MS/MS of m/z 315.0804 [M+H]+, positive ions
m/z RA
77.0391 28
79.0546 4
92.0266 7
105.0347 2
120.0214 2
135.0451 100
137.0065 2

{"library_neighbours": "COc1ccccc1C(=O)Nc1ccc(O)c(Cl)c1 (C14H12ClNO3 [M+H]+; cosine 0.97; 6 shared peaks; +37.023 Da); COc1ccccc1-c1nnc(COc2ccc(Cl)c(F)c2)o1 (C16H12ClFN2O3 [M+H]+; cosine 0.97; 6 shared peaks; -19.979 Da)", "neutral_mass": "314.0725", "formula": "C16H14N2O3S", "fragments": "92.0266 C6H4O+, 79.0546 C6H7+, 77.0391 C6H5+", "diagnostic_ions": "77.0391 = phenyl", "name": "2-({[5-(2-methoxyphenyl)-1,3,4-oxadiazol-2-yl]methyl}sulfanyl)phenol", "smiles": "COc1ccccc1-c1nnc(CSc2ccccc2O)o1", "instrument": "Bruker timsTOF Pro 2", "collision_energy": "60 eV", "ccs": "165.9"}
